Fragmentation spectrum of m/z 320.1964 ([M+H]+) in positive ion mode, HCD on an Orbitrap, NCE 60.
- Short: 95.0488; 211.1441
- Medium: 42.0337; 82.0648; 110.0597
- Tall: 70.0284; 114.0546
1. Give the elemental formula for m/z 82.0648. C5H8N+
2. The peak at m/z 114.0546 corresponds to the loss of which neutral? C12H18N2O
3. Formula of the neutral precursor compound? C17H25N3O3
4. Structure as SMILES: Cc1cnccc1OCC1CCN(C(=O)N2CCOCC2)CC1
